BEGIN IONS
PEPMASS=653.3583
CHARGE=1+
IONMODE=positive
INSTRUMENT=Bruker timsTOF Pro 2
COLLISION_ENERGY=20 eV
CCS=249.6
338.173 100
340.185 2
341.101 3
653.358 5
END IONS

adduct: [2M+Na]+
neutral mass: 315.1834
formula: C19H25NO3
precursor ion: C38H50N2NaO6+
